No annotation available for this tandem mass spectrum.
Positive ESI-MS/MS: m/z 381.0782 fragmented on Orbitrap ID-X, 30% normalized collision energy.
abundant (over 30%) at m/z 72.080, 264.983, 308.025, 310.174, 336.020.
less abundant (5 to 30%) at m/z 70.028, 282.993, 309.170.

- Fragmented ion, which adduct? [M+H]+
- What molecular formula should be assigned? C16H17ClN4O3S
- Predicted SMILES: COc1ccc(Cl)c2sc(N(CCN(C)C)C(=O)c3ccno3)nc12
